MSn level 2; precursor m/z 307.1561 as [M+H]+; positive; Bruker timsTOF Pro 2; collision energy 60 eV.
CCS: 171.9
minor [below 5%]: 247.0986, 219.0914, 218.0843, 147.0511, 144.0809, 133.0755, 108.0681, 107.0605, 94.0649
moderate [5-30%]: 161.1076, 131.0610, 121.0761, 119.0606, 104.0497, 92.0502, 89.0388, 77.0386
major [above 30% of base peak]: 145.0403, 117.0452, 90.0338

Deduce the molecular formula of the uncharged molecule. C18H18N4O
Can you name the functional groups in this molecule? amide, aniline nitrogen, benzene ring, pyrrolidine, pyrazole
Structure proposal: O=C(Nc1ccccc1N1CCCC1)c1[nH]nc2ccccc12
